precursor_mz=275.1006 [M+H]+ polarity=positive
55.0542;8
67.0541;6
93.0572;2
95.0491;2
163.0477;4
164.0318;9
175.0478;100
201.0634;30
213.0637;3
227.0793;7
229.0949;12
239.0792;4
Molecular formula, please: C12H13F3N2O2
Formula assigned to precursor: C12H14F3N2O2+
What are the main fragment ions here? 229.0949 C11H12F3N2+, 227.0793 C11H10F3N2+, 201.0634 C9H8F3N2+, 175.0478 C7H6F3N2+, 55.0542 C4H7+
Substructure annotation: carboxylic acid, pyridine, piperidine, trifluoromethyl
Compound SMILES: O=C(O)C1CCN(c2ccc(C(F)(F)F)cn2)CC1
Instrument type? Orbitrap ID-X
CE: 60% (normalized)
